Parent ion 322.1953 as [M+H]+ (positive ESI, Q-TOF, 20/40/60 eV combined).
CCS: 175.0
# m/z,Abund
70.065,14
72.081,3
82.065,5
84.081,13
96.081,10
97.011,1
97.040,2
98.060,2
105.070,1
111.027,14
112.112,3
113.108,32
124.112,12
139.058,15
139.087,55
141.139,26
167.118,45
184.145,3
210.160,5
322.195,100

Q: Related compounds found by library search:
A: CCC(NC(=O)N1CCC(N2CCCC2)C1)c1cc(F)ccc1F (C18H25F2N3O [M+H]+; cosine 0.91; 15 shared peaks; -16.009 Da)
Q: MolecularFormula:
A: C17H27N3OS
Q: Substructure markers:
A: 70.065 = pyrrolinium (proline/pyrrolidine immonium)
Q: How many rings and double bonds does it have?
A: 6
Q: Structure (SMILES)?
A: Cc1ccc(CC(C)NC(=O)N2CCC(N3CCCC3)C2)s1
